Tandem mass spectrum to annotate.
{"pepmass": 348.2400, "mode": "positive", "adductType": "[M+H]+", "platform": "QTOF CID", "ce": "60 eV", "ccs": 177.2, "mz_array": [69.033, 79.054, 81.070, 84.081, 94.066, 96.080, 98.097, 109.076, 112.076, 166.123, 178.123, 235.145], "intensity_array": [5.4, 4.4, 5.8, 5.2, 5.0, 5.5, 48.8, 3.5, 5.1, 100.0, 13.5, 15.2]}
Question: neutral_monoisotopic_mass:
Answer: 347.2321
Question: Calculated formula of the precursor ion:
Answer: C18H30N5O2+
Question: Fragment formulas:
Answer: 235.145 C13H19N2O2+; 166.123 C10H16NO+; 98.097 C6H12N+
Question: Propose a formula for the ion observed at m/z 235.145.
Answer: C13H19N2O2+
Question: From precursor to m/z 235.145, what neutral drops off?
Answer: C5H11N3
Question: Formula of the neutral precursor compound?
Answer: C18H29N5O2
Question: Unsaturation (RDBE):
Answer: 7
Question: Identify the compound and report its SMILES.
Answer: Cc1cc(C)n(CC2CCCCN2C(=O)C2CCCN(C(N)=O)C2)n1
Question: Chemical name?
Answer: 3-{2-[(3,5-dimethyl-1H-pyrazol-1-yl)methyl]piperidine-1-carbonyl}piperidine-1-carboxamide
